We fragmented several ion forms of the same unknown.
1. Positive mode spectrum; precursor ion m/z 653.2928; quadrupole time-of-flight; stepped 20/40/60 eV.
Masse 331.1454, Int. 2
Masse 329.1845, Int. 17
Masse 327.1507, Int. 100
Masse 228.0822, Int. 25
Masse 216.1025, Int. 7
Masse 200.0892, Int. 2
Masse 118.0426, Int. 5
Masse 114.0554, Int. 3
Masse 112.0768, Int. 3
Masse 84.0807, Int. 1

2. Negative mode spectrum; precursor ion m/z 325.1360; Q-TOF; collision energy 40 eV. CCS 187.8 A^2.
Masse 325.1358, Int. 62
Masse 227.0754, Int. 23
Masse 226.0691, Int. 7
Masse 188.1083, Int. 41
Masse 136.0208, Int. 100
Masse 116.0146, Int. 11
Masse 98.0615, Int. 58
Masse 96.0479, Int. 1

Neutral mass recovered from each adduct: 326.1428 from 653.2928 as [2M+H]+; 326.1433 from 325.1360 as [M-H]-.
FORMULA: C19H19FN2O2
FRAGMENTS: from the [M-H]- precursor, 227.0754 C14H10FNO-; 188.1083 C12H14NO-; 136.0208 C7H3FNO-; 116.0146 C7H2NO-; 98.0615 C5H8NO-
SMILES: O=C(Nc1ccc(F)cc1)c1ccc(CN2CCCCC2=O)cc1
NAME: N-(4-fluorophenyl)-4-[(2-oxopiperidin-1-yl)methyl]benzamide
